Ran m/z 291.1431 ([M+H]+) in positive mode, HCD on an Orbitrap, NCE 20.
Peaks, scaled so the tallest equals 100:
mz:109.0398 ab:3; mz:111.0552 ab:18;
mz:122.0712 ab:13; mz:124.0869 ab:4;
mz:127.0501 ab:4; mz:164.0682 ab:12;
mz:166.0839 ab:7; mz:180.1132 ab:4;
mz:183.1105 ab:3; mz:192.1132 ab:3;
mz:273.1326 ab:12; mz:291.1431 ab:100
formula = C12H17F3N4O
smiles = Cc1cc(C(=O)NCC2CCN(CC(F)(F)F)C2)n[nH]1
name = 3-methyl-N-{[1-(2,2,2-trifluoroethyl)pyrrolidin-3-yl]methyl}-1H-pyrazole-5-carboxamide
